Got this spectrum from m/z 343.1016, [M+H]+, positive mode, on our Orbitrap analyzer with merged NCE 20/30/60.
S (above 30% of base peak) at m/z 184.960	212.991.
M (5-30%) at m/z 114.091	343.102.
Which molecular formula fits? C15H23BrN2O2. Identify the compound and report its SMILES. CCOc1ccc(CNCCN2CCOCC2)cc1Br.
